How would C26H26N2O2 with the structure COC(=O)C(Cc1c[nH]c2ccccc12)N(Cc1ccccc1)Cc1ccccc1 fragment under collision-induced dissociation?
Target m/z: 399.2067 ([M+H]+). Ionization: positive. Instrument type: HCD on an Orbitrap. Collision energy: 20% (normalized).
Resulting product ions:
• (399.2079) 0.083 C26H27N2O2+
• (292.1343) 0.108 C19H18NO2+
• (268.1339) 0.759 C17H18NO2+
• (222.1282) 0.092 C16H16N+
• (202.0865) 1.000 C12H12NO2+
• (198.1279) 0.787 C14H16N+
• (181.1014) 0.064 C14H13+
• (178.0864) 0.130 C10H12NO2+
• (160.0756) 0.097 C10H10NO+
• (130.0651) 0.060 C9H8N+
• (91.0541) 0.223 C7H7+
